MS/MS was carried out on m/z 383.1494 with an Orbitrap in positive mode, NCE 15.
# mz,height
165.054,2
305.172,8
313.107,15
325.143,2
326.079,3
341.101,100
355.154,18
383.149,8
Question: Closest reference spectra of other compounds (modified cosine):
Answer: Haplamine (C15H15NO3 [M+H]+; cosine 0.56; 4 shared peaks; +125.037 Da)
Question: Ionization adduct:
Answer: [M+H-H2O]+
Question: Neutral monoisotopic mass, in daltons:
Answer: 400.1522
Question: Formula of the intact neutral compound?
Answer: C22H24O7
Question: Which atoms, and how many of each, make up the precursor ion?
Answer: C22H23O6+
Question: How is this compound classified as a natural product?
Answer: Shikimates and Phenylpropanoids / Lignans
Question: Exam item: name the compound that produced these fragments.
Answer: Heteroclitin G
Question: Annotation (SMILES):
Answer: COC1=C(OC)C(=O)C23C(=C1)CC(C)C2(C)C(O)c1cc2c(c(OC)c13)OCO2
